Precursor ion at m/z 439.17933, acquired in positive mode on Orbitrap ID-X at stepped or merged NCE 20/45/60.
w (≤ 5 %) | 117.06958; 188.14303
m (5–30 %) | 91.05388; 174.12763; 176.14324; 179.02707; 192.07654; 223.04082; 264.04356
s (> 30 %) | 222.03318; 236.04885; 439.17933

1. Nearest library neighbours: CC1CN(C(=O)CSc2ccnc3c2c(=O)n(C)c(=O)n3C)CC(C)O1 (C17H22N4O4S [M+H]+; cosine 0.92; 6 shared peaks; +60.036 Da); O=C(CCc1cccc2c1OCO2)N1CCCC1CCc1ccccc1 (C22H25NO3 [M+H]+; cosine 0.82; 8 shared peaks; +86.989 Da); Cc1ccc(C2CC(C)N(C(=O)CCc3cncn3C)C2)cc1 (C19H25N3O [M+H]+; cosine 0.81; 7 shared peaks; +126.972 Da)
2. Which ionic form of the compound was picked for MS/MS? [M+H]+
3. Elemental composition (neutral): C23H26N4O3S
4. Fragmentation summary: 236.04885 C10H10N3O2S+, 222.03318 C9H8N3O2S+, 176.14324 C12H18N+
5. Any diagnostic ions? 91.05388 = benzyl/tropylium
6. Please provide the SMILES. Cn1c(=O)c2c(SCC(=O)N3CCC(Cc4ccccc4)CC3)ccnc2n(C)c1=O
